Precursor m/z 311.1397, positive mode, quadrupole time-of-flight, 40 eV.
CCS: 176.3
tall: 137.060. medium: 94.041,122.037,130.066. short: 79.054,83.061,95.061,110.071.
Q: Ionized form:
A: [M+H]+
Q: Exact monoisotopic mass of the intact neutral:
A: 310.1317
Q: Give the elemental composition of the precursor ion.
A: C18H19N2O3+
Q: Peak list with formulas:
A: 137.060 C8H9O2+; 130.066 C9H8N+; 122.037 C7H6O2+
Q: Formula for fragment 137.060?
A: C8H9O2+
Q: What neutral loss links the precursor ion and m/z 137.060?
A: C10H10N2O
Q: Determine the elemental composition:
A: C18H18N2O3
Q: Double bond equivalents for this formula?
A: 11
Q: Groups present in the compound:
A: amide, phenol, methoxy, benzene ring, indole
Q: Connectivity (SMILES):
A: COc1cc(CNC(=O)Cn2ccc3ccccc32)ccc1O
